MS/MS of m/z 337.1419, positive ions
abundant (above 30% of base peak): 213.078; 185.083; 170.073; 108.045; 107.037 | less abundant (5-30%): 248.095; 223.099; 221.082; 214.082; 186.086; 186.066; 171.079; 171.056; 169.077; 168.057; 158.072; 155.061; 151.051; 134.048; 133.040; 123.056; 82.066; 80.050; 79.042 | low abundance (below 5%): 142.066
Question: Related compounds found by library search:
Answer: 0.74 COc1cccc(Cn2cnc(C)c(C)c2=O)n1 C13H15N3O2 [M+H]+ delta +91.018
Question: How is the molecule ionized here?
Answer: [M+H]+
Question: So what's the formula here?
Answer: C17H16N6O2
Question: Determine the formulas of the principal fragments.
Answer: 213.078 C11H9N4O+; 185.083 C10H9N4+; 108.045 C6H6NO+
Question: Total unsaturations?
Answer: 13
Question: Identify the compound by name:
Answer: 1-methyl-N2-{4-[(pyrimidin-2-yl)amino]phenyl}-1H-pyrrole-2,4-dicarboxamide
Question: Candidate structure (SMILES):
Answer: c1c(C(N)=O)cn(C)c1C(=O)Nc1ccc(Nc2ncccn2)cc1
Question: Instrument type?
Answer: Bruker timsTOF Pro 2
Question: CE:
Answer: 60 eV
